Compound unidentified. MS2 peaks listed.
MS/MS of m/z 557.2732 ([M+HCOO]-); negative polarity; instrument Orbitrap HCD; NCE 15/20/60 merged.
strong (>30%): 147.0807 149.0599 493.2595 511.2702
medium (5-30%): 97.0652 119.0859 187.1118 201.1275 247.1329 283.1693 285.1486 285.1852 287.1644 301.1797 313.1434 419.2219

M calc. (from [M+HCOO]-): 557.2732 - 44.9982 = 512.2750 Da
5 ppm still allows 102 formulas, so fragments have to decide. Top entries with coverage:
C28H39F3O5 +0.1 ppm, 86%
C29H43F3S2 -1.6 ppm, 86%
C30H40O7 -4.7 ppm, 100%
Final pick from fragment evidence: C30H40O7, at -4.7 ppm, RDBE 11.
Fragment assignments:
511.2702 C30H39O7-, loss of formic acid from the adduct (CH2O2)
493.2595 C30H37O6-, loss of CH4O3
313.1434 C19H21O4-, loss of C12H20O5
301.1797 C19H25O3-, loss of C12H16O6
285.1852 C19H25O2-, loss of C12H16O7
285.1486 C18H21O3-, loss of C13H20O6
149.0599 C9H9O2-, loss of C22H32O7
147.0807 C10H11O-, loss of C21H30O8
97.0652 C6H9O-, loss of C25H32O8
Interpreted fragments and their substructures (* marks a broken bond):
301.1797 *C1(C)CC(=O)C2=C(C(O)CC3C(C)(C)C(=O)CCC23C)C1(*)C
97.0652 *CCC(=O)C(*)(C)C
Hit: Ganoderenic Acid D, C30H40O7, CC(=CC(=O)CC(C)C(=O)O)C1CC(=O)C2(C)C3=C(C(=O)CC12C)C1(C)CCC(=O)C(C)(C)C1CC3O
NP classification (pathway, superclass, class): Terpenoids / Triterpenoids / Lanostane, Tirucallane and Euphane triterpenoids
Which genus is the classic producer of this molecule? Ganoderma
